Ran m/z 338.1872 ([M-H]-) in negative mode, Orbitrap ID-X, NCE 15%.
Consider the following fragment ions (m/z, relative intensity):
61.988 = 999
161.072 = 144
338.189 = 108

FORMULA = C20H25N3O2
PRECURSOR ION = C20H24N3O2-
SMILES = c1c(NC(=O)NC2CC3CC2C2CCCC32)ccc2c1C(=O)NCC2
